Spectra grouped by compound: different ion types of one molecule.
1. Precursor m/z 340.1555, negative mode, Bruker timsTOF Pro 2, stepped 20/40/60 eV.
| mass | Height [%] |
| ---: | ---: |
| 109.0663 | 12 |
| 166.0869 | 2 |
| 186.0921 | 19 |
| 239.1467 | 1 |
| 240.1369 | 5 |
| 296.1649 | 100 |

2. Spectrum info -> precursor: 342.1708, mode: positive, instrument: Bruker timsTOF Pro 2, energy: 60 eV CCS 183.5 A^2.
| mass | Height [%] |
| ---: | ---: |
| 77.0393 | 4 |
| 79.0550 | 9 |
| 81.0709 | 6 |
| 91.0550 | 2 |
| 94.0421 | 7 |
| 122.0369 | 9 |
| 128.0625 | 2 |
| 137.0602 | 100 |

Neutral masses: 341.1628 from 340.1555 as [M-H]-; 341.1635 from 342.1708 as [M+H]+.
{"formula": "C20H23NO4", "fragments": "from the [M-H]- precursor, 296.1649 C19H22NO2-, 186.0921 C12H12NO-, 109.0663 C7H9O-", "smiles": "CCc1cc(C)c(C(=O)N2CCC(C(=O)O)(c3ccccc3)CC2)o1", "name": "1-(5-ethyl-3-methylfuran-2-carbonyl)-4-phenylpiperidine-4-carboxylic acid"}
